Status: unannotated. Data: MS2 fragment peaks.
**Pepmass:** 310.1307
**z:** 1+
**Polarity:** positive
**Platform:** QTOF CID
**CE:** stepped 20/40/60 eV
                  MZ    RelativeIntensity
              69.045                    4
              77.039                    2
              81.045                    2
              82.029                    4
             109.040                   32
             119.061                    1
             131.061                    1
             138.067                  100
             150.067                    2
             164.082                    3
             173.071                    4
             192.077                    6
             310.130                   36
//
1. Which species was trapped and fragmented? [M+H]+
2. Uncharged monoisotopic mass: 309.1226
3. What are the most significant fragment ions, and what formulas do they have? 173.071 C10H9N2O+, 164.082 C8H10N3O+, 138.067 C6H8N3O+, 109.040 C5H5N2O+, 69.045 C3H5N2+
4. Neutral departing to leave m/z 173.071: C6H7N3O
5. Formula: C16H15N5O2
6. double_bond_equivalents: 12
7. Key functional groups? methoxy, aniline nitrogen, benzene ring, pyrimidine
8. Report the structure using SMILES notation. COc1ccnc(N2CC(c3nc(-c4ccccc4)no3)C2)n1
9. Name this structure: 4-methoxy-2-[3-(3-phenyl-1,2,4-oxadiazol-5-yl)azetidin-1-yl]pyrimidine
